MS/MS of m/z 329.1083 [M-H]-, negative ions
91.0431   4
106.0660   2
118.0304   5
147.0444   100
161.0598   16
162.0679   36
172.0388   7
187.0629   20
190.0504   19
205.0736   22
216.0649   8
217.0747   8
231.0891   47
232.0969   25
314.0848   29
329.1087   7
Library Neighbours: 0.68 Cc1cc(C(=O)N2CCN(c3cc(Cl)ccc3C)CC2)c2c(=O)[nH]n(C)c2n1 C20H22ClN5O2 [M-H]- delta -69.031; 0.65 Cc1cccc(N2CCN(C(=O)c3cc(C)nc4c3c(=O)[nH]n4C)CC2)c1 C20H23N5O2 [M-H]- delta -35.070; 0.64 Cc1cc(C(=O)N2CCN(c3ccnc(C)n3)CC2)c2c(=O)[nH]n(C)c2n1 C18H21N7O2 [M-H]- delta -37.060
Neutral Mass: 330.1150
Candidate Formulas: C17H24Cl2O2 (+0.7 ppm), C14H12F2N8 (+0.8 ppm), C16H18N4O2S (+1.6 ppm), C20H20ClFO (-9.4 ppm); 66 CHNOPSFCl formulas within 10 ppm
Formula: C16H18N4O2S
Fragments: 314.0848 C15H14N4O2S-; 232.0969 C11H12N4O2-; 231.0891 C11H11N4O2-; 205.0736 C9H9N4O2-; 162.0679 C8H8N3O-
Smiles: O=C(NC(C)Cc1cccs1)c1cc(C)nc2c1c(=O)[nH]n2C
Instrument: Bruker timsTOF Pro 2
Collision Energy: 40 eV
Ccs: 181.2
